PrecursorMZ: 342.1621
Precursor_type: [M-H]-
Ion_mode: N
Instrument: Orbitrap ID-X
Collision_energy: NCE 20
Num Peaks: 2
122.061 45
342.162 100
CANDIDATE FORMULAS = C19H22FN3O2 (-0.7 ppm), C10H24F2N7O2P (-1.0 ppm), C14H25N5O3S (+4.6 ppm); 22 CHNOPSFCl formulas within 5 ppm
FORMULA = C19H22FN3O2
PRECURSOR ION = C19H21FN3O2-
FRAGMENTS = 122.061 C7H8NO-
SMILES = Cc1ccc(O)c(NC(=O)CN2CCN(c3ccc(F)cc3)CC2)c1
